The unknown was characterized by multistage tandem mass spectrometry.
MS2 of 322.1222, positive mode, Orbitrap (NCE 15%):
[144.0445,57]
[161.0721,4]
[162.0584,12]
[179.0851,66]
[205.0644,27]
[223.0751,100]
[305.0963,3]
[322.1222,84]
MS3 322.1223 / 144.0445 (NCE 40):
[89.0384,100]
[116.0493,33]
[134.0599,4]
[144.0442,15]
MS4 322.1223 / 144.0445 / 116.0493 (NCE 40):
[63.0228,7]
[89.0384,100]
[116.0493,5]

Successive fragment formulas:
C15H20N3O3S+, minus C6H14N2O2S gives C9H6NO+, minus CO gives C8H6N+
Anyone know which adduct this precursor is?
[M+H]+
What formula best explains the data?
C15H19N3O3S
Canonical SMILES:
NS(=O)(=O)CC1CCCN(C(=O)c2cc3ccccc3[nH]2)C1
